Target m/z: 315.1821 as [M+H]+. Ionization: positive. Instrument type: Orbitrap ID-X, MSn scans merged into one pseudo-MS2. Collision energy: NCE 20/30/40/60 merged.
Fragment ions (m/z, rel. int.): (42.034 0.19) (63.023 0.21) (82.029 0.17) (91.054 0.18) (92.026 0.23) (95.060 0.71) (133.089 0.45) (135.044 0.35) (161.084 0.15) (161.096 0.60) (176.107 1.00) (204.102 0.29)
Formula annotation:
C17H22N4O2
Major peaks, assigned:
176.107 C11H14NO+; 161.096 C11H13O+; 95.060 C5H7N2+
Propose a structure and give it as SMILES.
c1cc(OC)cc(C2CCCN2C(=O)NCc2cnn(C)c2)c1
